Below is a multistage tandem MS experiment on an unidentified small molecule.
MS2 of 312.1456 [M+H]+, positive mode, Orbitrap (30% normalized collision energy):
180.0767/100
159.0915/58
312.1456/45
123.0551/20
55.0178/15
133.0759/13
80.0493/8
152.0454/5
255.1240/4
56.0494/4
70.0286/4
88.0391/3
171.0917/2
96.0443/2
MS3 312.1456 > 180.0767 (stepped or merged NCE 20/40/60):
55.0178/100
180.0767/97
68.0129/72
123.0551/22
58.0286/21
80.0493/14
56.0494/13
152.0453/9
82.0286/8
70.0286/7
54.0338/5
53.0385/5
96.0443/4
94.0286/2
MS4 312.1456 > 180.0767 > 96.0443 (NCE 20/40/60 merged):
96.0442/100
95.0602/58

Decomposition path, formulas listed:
C16H18N5O2+ -(C8H8N2)-> C8H10N3O2+
Give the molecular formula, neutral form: C16H17N5O2
Structure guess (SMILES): Cc1nc2ccccc2n1C1CN(c2cc(=O)n(C)c(=O)[nH]2)C1
